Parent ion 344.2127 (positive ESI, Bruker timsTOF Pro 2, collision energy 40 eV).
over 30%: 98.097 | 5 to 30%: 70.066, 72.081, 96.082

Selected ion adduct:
[M+H]+
Formulas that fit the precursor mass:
C23H25N3 (+1.7 ppm), C15H29N5O2S (+3.6 ppm), C18H31FNO2P (-6.5 ppm); 24 CHNOPSFCl formulas within 10 ppm
Neutral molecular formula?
C15H29N5O2S
Ion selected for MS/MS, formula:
C15H30N5O2S+
What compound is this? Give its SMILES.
Cc1nc(S(=O)(=O)N(CCN(C)C)C2CCN(C)CC2)cn1C
